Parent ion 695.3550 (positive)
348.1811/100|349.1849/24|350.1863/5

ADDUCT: [2M+H]+
FORMULA: C19H25NO5
FRAGMENTS: 348.1811 C19H26NO5+
INSTRUMENT: Bruker timsTOF Pro 2
COLLISION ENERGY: 20 eV
CCS: 275.0
